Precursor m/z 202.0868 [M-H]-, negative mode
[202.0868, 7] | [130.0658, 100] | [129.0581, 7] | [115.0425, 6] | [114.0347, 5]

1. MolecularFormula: C12H13NO2
2. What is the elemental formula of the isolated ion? C12H12NO2-
3. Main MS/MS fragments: 130.0658 C9H8N-; 129.0581 C9H7N-; 115.0425 C8H5N-; 114.0347 C8H4N-
4. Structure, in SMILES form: Cc1ccc2c(ccn2CCC(=O)O)c1
5. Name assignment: 3-(5-methyl-1H-indol-1-yl)propanoic acid
6. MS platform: Orbitrap ID-X, MSn scans merged into one pseudo-MS2
7. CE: merged NCE 15/20/40/60
